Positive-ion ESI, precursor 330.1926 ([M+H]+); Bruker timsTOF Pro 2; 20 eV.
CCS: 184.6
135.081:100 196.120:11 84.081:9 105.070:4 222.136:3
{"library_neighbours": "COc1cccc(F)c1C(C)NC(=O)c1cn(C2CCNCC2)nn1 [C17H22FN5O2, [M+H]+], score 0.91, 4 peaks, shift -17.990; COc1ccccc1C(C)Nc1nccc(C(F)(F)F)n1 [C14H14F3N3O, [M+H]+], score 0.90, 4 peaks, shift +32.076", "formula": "C17H23N5O2", "groups": "amide; methoxy; secondary amine; benzene ring; piperidine", "smiles": "COc1ccccc1C(C)NC(=O)c1cn(C2CCNCC2)nn1", "name": "N-[1-(2-methoxyphenyl)ethyl]-1-(piperidin-4-yl)-1H-1,2,3-triazole-4-carboxamide"}
